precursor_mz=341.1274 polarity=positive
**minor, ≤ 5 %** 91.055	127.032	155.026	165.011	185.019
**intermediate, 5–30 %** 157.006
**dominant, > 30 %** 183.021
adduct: [M+H]+
candidate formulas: C16H21ClN2O4 (+3.3 ppm), C11H21FN4O5S (-4.5 ppm), C9H15F3N8O3 (-5.3 ppm), C15H24ClF2O2P (+9.0 ppm); 72 CHNOPSFCl formulas within 10 ppm
formula: C16H21ClN2O4
fragments: 183.021 C9H8ClO2+; 157.006 C7H6ClO2+; 155.026 C8H8ClO+
smiles: COCC1(C(N)=O)CCCN1Cc1cc2c(cc1Cl)OCCO2
instrument: Bruker timsTOF Pro 2
collision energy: 40 eV
